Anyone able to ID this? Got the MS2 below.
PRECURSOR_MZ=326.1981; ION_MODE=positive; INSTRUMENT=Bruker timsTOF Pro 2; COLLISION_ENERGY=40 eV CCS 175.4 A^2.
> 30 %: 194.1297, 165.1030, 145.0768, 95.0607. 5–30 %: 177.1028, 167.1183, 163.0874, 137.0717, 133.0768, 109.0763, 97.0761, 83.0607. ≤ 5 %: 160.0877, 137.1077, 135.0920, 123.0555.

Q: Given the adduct [M+H]+, what is the neutral mass? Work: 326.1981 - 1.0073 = 325.1908 Da.
We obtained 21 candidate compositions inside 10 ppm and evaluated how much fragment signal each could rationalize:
C18H23N5O +1.7 ppm, 100%
C15H24FN5O2 -1.8 ppm, 100%
C16H28N3O2P -3.4 ppm, 100%
C17H28ClN3O -3.9 ppm, 74%
C15H27N5OS -8.6 ppm, 100%
Tied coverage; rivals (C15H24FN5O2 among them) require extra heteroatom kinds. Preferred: C18H23N5O, +1.7 ppm, RDBE 10.
Which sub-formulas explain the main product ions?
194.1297 C10H16N3O+, loss of C8H8N2
167.1183 C9H15N2O+, loss of C9H9N3
165.1030 C9H13N2O+, loss of C9H11N3
145.0768 C9H9N2+, loss of C9H15N3O
137.0717 C7H9N2O+, loss of C11H15N3
133.0768 C8H9N2+, loss of C10H15N3O
95.0607 C5H7N2+, loss of C13H17N3O
Taken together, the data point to C1CCOC(c2nccn2C)C1NCc1nc2ccccc2n1C (C18H23N5O).
